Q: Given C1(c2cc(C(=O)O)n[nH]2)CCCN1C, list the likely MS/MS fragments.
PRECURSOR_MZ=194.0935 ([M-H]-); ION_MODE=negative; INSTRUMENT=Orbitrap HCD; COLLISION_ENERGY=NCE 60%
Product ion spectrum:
m/z=40.0188, I=100
m/z=44.9978, I=7
m/z=65.0140, I=24
m/z=66.0344, I=47
m/z=81.0453, I=9
m/z=93.0452, I=9
